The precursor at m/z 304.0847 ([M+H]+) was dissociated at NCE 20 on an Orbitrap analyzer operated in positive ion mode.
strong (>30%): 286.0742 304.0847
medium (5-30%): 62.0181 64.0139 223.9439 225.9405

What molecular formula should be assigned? C15H14ClN3O2. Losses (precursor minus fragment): H2O (water) to 286.0742. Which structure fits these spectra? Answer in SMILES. Clc1ccc(OC)c(NC(=O)c2cc(C3CC3)ncn2)c1.
